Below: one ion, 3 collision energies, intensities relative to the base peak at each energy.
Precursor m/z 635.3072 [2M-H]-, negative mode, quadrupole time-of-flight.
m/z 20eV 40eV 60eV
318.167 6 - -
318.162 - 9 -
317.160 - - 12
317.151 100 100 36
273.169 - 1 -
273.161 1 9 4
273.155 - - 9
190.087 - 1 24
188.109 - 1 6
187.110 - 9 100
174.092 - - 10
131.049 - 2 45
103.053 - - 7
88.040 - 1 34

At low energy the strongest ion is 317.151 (C17H21N2O4-), but at high energy 187.110 (C8H15N2O3-) outgrows it.
What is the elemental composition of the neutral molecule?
C17H22N2O4
Can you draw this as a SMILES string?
CN(CC(=O)O)CC1CN(C(=O)C2Cc3ccccc32)CCO1
